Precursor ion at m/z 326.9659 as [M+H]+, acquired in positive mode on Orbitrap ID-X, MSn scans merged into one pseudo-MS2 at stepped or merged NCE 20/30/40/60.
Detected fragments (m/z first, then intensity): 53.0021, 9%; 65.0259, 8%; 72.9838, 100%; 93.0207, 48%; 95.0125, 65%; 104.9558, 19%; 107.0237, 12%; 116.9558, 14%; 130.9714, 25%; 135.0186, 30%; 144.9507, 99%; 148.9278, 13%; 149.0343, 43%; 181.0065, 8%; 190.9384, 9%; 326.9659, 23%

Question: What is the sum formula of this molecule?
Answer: C12H7ClN2O3S2
Question: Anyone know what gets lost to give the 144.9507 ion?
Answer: C7H6N2O2S
Question: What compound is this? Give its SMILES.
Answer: O=C(CSc1nnc(-c2ccco2)o1)c1ccc(Cl)s1
